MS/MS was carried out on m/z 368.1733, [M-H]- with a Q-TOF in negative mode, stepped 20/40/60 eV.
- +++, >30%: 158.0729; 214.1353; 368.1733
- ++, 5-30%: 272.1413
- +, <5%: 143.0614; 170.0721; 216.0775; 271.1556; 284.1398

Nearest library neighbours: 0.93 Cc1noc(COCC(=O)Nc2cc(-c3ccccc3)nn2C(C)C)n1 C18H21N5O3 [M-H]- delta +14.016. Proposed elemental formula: C19H23N5O3. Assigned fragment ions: 272.1413 C15H18N3O2-; 214.1353 C13H16N3-; 158.0729 C9H8N3-. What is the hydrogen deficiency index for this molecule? 11. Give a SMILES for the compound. Cc1noc(COCC(=O)Nc2cc(-c3ccccc3)nn2C(C)(C)C)n1.
